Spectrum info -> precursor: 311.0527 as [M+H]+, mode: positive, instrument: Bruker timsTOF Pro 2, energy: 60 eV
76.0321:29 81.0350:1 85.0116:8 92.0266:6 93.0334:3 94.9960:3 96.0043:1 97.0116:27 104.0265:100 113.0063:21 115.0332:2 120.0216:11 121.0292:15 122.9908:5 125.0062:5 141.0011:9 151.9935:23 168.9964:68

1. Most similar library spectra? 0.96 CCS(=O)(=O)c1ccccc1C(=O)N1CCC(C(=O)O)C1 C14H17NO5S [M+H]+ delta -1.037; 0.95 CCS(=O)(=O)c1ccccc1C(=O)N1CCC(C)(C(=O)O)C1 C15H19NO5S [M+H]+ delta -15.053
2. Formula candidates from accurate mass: C13H14N2O3S2 (+2.7 ppm), C12H16ClFO4S (+4.0 ppm), C10H12F2N2O5S (+6.2 ppm), C9H12ClFN4O5 (-8.4 ppm); 85 CHNOPSFCl formulas within 10 ppm
3. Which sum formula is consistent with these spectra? C13H14N2O3S2
4. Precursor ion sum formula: C13H15N2O3S2+
5. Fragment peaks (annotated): 168.9964 C7H5O3S+; 151.9935 C7H4O2S+; 104.0265 C7H4O+; 97.0116 C5H5S+; 76.0321 C6H4+
6. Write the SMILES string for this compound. CCS(=O)(=O)c1ccccc1C(=O)N=c1sccn1C
7. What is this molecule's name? 2-(ethanesulfonyl)-N-(3-methyl-2,3-dihydro-1,3-thiazol-2-ylidene)benzamide
